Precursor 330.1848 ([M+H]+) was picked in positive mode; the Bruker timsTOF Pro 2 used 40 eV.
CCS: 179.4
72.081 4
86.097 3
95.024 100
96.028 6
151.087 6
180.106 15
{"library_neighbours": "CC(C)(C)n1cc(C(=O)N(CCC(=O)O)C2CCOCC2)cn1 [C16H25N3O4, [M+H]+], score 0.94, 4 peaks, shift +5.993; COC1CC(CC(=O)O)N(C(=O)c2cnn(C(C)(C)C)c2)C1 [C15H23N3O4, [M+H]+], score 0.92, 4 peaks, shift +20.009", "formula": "C15H27N3O3S", "fragments": "180.106 C7H18NO2S+, 151.087 C8H11N2O+, 95.024 C4H3N2O+, 72.081 C4H10N+", "smiles": "c1c(C(=O)N(CC)C(C)CS(=O)(=O)CC)cnn1C(C)(C)C"}
